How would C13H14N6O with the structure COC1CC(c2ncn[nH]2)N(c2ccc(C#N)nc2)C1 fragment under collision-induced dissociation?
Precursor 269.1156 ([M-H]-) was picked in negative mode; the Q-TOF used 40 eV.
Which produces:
S, over 30%	118.0409 [C6H4N3-]
M, 5 to 30%	91.0304 [C5H3N2-]	94.0414 [C4H4N3-]	106.0414 [C5H4N3-]	108.0573 [C5H6N3-]	123.0435	138.0672 [C6H8N3O-]	195.0682 [C11H7N4-]
